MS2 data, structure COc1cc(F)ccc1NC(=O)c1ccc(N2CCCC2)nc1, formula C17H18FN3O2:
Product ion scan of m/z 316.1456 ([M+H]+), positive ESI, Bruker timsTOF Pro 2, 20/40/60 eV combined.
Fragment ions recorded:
strong (>30%): 148.100 316.147
medium (5-30%): 119.061 120.069 147.092 284.120 301.122
weak (<5%): 106.054 107.061 136.100 146.085 175.087 242.073 273.127 274.100 282.104 300.115 314.130
Collision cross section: 180.6
